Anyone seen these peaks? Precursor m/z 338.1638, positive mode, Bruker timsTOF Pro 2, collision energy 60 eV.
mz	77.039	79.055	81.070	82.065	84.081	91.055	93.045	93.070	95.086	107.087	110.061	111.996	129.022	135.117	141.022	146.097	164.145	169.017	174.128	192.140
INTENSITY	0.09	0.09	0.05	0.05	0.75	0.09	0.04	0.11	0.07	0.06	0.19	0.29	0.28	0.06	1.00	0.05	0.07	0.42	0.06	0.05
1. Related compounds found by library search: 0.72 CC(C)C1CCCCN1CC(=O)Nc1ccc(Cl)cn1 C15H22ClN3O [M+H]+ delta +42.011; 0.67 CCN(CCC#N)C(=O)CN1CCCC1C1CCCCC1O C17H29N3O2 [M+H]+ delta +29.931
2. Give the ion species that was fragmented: [M+H]+
3. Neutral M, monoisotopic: 337.1557
4. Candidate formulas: C17H24ClN3O2 (+2.4 ppm), C12H25Cl2N7 (+5.0 ppm), C12H21F6N3O (-7.0 ppm); 39 CHNOPSFCl formulas within 10 ppm
5. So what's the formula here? C17H24ClN3O2
6. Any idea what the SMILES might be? O=C(CN1CCCC1C1CCCCC1O)Nc1ccc(Cl)cn1
7. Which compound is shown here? N-(5-chloropyridin-2-yl)-2-[2-(2-hydroxycyclohexyl)pyrrolidin-1-yl]acetamide
